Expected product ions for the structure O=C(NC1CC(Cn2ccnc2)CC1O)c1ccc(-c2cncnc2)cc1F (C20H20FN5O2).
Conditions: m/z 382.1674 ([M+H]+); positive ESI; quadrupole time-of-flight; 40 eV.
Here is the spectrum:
big peaks (> 30 %): 201.046 [C11H6FN2O+]. mid-size peaks (5–30 %): 69.046 [C3H5N2+] / 97.065 [C6H9O+] / 218.073 [C11H9FN3O+]. small peaks (≤ 5 %): 79.055.
CCS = 201.3
